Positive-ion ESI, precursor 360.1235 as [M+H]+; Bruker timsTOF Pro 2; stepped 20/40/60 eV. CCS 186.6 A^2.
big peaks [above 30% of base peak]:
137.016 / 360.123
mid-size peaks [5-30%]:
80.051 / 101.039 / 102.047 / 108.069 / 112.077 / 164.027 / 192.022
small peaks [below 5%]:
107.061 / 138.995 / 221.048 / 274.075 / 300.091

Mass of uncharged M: 359.1149
Label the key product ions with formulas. 192.022 C10H7ClNO+, 164.027 C9H7ClN+, 112.077 C6H10NO+, 108.069 C6H8N2+, 80.051 C5H6N+
Predicted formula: C17H18ClN5O2
What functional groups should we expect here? methoxy; tertiary amine; benzene ring; pyrrolidine; aryl chloride
Putative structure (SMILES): c1[nH]nnc1C1CN(Cc2coc(-c3cccc(Cl)c3)n2)CC1OC
Compound: 4-[(3S,4S)-1-{[2-(3-chlorophenyl)-1,3-oxazol-4-yl]methyl}-4-methoxypyrrolidin-3-yl]-1H-1,2,3-triazole
